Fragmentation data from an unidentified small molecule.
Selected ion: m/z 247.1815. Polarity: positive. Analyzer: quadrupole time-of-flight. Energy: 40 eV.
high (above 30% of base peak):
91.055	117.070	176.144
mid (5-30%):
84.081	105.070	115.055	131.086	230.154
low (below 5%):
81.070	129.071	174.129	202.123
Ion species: [M+H]+. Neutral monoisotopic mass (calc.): 246.1732. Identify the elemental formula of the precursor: C15H23N2O+. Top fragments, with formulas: 176.144 C12H18N+, 117.070 C9H9+, 91.055 C7H7+. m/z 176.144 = C12H18N+. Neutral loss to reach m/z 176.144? C3H5NO. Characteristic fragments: 91.055 = benzyl/tropylium; 84.081 = tetrahydropyridinium (piperidine type). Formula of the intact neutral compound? C15H22N2O. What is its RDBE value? 6. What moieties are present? amide; primary amine; benzene ring; piperidine. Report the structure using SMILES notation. C(N)CC(=O)N1CCCCC1Cc1ccccc1.
